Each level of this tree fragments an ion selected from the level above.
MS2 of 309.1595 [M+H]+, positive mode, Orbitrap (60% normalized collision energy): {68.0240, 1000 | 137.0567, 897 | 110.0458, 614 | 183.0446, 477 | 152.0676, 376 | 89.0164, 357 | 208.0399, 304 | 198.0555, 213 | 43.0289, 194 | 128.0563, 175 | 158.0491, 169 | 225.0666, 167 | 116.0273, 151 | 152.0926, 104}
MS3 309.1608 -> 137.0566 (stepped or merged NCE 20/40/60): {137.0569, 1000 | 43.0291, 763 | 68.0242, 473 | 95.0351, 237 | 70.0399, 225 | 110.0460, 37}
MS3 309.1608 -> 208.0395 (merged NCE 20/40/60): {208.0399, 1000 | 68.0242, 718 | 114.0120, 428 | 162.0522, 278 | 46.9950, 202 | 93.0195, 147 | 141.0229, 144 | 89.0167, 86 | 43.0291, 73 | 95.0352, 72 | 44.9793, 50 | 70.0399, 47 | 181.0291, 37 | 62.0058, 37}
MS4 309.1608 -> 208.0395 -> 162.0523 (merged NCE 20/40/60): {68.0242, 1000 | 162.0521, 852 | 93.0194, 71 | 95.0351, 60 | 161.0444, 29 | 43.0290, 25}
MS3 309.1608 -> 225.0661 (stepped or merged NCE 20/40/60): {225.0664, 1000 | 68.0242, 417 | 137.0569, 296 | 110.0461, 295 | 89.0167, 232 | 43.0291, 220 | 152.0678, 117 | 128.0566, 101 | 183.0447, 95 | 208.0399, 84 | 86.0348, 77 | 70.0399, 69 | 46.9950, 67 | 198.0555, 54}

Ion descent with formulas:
C12H21N8S+ -(C6H15N)-> C6H6N7S+ -(CH2S)-> C5H4N7+
C12H21N8S+ -(C6H12)-> C6H9N8S+
FORMULA: C12H20N8S
SMILES: CSc1ncn(-c2nc(NC(C)C)nc(NC(C)C)n2)n1
NAME: 6-[3-(METHYLSULFANYL)-1H-1,2,4-TRIAZOL-1-YL]-N2,N4-BIS(PROPAN-2-YL)-1,3,5-TRIAZINE-2,4-DIAMINE
